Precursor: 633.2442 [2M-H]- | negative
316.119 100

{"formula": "C17H19NO5", "rdbe": "9", "instrument": "Bruker timsTOF Pro 2", "collision_energy": "20 eV", "ccs": "262.3"}
